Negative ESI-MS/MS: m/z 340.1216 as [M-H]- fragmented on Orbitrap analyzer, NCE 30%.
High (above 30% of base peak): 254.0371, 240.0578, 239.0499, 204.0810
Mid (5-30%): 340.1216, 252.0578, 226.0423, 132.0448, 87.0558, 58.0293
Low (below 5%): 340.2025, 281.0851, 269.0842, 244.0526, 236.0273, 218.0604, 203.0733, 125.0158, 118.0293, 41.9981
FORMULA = C19H20ClN3O
SMILES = NC(=O)CCNCC(c1ccccc1Cl)c1c[nH]c2ccccc12
